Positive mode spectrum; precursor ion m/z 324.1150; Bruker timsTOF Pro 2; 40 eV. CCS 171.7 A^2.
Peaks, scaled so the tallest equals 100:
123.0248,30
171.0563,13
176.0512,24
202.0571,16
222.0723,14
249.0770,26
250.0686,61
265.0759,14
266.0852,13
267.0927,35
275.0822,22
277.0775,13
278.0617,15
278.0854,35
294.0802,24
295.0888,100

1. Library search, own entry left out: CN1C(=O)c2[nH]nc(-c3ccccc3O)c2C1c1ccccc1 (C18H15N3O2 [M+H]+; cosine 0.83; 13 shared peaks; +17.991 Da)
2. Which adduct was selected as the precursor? [M+H]+
3. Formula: C18H14FN3O2
4. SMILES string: CN1C(=O)c2[nH]nc(-c3ccccc3O)c2C1c1ccc(F)cc1
